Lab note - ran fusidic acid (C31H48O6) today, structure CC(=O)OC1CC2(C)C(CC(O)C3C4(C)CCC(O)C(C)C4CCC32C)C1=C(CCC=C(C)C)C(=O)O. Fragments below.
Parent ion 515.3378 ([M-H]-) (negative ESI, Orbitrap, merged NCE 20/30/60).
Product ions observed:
59.0134 (76), 189.1642 (13), 219.1383 (16), 221.1539 (100), 393.3151 (55), 455.3149 (41), 473.3255 (15), 515.3356 (37)
